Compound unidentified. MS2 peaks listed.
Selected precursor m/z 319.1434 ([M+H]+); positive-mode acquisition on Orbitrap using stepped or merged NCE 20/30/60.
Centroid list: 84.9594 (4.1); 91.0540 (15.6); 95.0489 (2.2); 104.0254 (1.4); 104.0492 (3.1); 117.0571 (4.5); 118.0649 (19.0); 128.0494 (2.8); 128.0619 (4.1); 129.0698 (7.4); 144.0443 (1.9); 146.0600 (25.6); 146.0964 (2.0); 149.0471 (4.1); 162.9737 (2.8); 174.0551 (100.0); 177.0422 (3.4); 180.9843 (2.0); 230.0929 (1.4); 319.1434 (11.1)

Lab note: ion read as [M+H]+, so M = 319.1434 - 1.0073 = 318.1361 Da.
We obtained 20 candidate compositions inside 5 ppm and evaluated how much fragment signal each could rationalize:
C10H16F2N8O2 -1.0 ppm, 44%
C20H18N2O2 -2.2 ppm, 93%
C11H20FN6O2P -2.6 ppm, 92%
C12H20ClFN6O -3.1 ppm, 76%
C13H18N8S -4.4 ppm, 76%
Parsimony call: C20H18N2O2 (-2.2 ppm, RDBE 13) beats C11H20FN6O2P, which covers the fragments equally but needs more heteroatom kinds.
Main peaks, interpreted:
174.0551 C10H8NO2+, loss of C10H11N
146.0600 C9H8NO+, loss of C11H11NO
129.0698 C10H9+, loss of C10H10N2O2
128.0619 C10H8+, loss of C10H11N2O2
118.0649 C8H8N+, loss of C12H11NO2
117.0571 C8H7N+, loss of C12H12NO2
104.0492 C7H6N+, loss of C13H13NO2
Fragment-to-structure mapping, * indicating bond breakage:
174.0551 *C(=O)c1[nH]c2ccccc2c1OC
146.0600 *c1[nH]c2ccccc2c1OC
129.0698 *CC=C(C*)c1ccccc1
128.0619 *CC=C(C*)c1ccccc1
In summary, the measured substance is COc1c(C(=O)N2CC=C(c3ccccc3)C2)[nH]c2ccccc12, of composition C20H18N2O2.
